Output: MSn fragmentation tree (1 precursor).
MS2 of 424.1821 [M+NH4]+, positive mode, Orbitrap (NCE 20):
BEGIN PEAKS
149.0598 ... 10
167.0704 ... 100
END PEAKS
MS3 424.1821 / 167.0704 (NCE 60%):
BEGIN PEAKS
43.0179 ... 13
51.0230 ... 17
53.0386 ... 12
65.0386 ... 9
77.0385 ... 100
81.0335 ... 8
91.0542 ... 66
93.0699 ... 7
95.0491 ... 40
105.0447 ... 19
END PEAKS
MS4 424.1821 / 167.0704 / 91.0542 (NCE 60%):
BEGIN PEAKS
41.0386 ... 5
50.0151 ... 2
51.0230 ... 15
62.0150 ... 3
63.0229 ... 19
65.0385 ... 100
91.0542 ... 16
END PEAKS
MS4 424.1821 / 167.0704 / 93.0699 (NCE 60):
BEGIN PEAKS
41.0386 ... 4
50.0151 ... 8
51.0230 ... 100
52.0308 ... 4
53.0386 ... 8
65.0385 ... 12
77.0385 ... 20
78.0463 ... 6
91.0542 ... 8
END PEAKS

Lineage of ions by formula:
C17H30NO11+, minus C8H19NO8 gives C9H11O3+, minus C2H4O3 gives C7H7+
C17H30NO11+, minus C8H19NO8 gives C9H11O3+, minus C2H2O3 gives C7H9+
Formula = C17H26O11
Class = Lipids and lipid-like molecules > Prenol lipids > Terpene glycosides
Smiles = C12(O)C=COC(OC3OC(CO)C(O)C(O)C3O)C1C(C)(OC(C)=O)CC2O
Name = 8-O-Acetylharpagide
Main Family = Lamiaceae
